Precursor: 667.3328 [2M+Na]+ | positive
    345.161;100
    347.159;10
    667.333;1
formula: C17H26N2O2S
instrument: Bruker timsTOF Pro 2
collision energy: stepped 20/40/60 eV
ccs: 276.4
